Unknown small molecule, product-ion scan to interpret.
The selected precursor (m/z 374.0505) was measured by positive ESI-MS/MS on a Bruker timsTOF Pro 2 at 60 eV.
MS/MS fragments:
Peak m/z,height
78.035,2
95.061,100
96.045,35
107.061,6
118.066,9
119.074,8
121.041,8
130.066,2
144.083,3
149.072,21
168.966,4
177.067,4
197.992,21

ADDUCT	[M+H]+
FORMULA	C17H16BrN3O2
SMILES	C1C(=O)N(c2ccc(Br)c(C)c2)CC1C(=O)Nc1ccncc1
